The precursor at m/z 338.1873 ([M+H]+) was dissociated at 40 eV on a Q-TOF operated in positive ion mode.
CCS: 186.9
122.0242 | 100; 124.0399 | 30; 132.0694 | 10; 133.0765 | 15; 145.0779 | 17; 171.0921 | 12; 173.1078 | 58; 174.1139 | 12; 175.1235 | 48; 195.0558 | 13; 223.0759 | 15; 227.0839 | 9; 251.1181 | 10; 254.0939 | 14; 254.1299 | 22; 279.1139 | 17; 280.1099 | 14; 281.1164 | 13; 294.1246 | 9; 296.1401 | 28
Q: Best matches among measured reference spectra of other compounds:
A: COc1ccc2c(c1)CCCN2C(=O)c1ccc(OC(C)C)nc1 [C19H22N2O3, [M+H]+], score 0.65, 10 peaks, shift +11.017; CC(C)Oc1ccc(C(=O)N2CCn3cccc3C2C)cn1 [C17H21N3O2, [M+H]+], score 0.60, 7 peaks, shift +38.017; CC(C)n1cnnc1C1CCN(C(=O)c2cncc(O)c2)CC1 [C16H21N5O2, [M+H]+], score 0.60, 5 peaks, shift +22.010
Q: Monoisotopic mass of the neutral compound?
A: 337.1790
Q: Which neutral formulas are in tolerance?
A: C20H23N3O2 (+3.0 ppm), C14H25F2N3O4 (-3.8 ppm), C12H27N5O4S (+4.9 ppm); 29 CHNOPSFCl formulas within 10 ppm
Q: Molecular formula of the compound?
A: C20H23N3O2
Q: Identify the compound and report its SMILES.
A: CC(C)Oc1ccc(C(=O)N2CCN(C3CC3)c3ccccc32)cn1
